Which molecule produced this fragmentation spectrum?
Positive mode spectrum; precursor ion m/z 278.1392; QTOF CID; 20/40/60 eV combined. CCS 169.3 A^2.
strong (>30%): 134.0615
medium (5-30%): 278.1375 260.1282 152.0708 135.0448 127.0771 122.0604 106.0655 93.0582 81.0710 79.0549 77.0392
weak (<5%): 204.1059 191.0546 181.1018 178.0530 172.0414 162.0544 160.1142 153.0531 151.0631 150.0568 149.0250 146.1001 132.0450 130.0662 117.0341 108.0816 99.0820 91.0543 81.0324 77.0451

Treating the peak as [M+H]+ leaves a neutral of 278.1392 - 1.0073 = 277.1319 Da.
How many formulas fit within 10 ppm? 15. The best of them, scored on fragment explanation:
C15H19NO4 +1.9 ppm, 92%
C13H16FN5O -7.1 ppm, 83%
C8H16FN7O3 +7.4 ppm, 88%
Top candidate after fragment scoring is C15H19NO4 at +1.9 ppm with RDBE 7.
Main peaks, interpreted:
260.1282 C15H18NO3+, loss of water (H2O)
152.0708 C8H10NO2+, loss of C7H10O2
134.0615 C8H8NO+, loss of C7H12O3
106.0655 C7H8N+, loss of C8H12O4
81.0710 C6H9+, loss of C9H11NO4
79.0549 C6H7+, loss of C9H13NO4
77.0392 C6H5+, loss of C9H15NO4; phenyl
It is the C15H19NO4 compound drawn as Cc1cc(NC(=O)C2CCOC(C)C2)ccc1C(=O)O.
